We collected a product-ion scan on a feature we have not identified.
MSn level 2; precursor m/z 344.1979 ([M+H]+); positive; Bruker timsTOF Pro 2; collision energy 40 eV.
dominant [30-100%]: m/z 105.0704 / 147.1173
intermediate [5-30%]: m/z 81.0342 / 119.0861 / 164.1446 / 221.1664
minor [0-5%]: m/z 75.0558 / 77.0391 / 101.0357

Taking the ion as [M+H]+, the neutral mass is 344.1979 - 1.0073 = 343.1906 Da.
Accurate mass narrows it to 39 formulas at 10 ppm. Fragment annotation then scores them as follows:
C16H26FN3O4 -0.3 ppm, 100%
C19H25N3O3 +3.0 ppm, 100%
C13H26N7O2P +6.0 ppm, 100%
C16H29N3O3S -6.8 ppm, 100%
C12H22FN9O2 +7.5 ppm, 100%
Tie-break: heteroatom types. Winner C19H25N3O3 (+3.0 ppm, RDBE 9); runner-up C16H26FN3O4 needs more element kinds.
Identify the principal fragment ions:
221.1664 C13H21N2O+, loss of C6H5NO2
164.1446 C11H18N+, loss of C8H8N2O3
147.1173 C11H15+, loss of C8H11N3O3
119.0861 C9H11+, loss of C10H15N3O3
81.0342 C5H5O+, loss of C14H21N3O2
Name: 2-({[(furan-2-yl)methyl]carbamoyl}amino)-N-[2-methyl-2-(3-methylphenyl)propyl]acetamide; Formula: C19H25N3O3; SMILES: Cc1cccc(C(C)(C)CNC(=O)CNC(=O)NCc2ccco2)c1
